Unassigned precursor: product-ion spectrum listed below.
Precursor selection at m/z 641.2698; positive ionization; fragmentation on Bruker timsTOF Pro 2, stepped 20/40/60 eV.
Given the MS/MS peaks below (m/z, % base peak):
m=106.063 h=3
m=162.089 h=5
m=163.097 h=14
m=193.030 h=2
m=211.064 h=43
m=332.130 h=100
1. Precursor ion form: [2M+Na]+
2. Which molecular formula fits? C16H23NO3S
3. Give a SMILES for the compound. COc1cccc(CS(=O)C(C)C(=O)NC2CCCC2)c1
